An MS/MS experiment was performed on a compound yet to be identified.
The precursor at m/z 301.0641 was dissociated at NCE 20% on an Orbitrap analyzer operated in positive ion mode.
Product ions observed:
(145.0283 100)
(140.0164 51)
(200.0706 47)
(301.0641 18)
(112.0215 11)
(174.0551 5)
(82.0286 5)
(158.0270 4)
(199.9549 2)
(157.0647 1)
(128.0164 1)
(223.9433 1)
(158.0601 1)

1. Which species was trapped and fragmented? [M+H]+
2. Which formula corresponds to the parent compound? C15H12N2O3S
3. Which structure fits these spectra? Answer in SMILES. c12ccccc1cc(C(=O)N1CC(Oc3nccs3)C1)o2
